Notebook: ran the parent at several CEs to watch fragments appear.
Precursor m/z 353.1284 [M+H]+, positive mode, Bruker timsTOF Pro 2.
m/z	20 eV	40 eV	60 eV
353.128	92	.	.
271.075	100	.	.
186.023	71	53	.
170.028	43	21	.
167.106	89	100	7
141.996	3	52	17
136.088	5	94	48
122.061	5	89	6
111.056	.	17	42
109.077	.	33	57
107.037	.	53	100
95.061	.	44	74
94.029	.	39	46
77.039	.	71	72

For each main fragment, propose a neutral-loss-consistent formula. 271.075 C11H15N2O4S+, 186.023 C7H8NO3S+, 170.028 C7H8NO2S+, 141.996 C5H4NO2S+, 136.088 C7H10N3+, 122.061 C7H8NO+, 111.056 C5H7N2O+, 109.077 C6H9N2+. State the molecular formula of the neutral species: C15H20N4O4S. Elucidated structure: c1nn(C)cc1C1OCCC1NS(=O)(=O)c1ccc(OCC)nc1.
